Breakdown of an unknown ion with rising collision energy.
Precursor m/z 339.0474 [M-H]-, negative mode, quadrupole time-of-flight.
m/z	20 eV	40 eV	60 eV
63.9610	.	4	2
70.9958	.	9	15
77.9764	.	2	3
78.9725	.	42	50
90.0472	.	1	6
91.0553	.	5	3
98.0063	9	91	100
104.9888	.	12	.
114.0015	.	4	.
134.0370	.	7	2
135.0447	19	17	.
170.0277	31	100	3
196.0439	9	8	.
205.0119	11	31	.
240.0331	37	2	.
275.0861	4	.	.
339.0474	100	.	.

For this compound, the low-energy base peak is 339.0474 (C14H15N2O4S2-) and the high-energy base peak is 98.0063 (C4H4NS-).
{"fragments": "240.0331 C10H10NO4S-; 170.0277 C7H8NO2S-; 135.0447 C8H7O2-; 104.9888 C2H3NO2S-; 98.0063 C4H4NS-; 78.9725 HNO2S-", "formula": "C14H16N2O4S2", "smiles": "OC(=O)c1ccc(CS(=O)(=O)NC(C)c2nc(C)cs2)cc1", "name": "4-({[1-(4-methyl-1,3-thiazol-2-yl)ethyl]sulfamoyl}methyl)benzoic acid"}
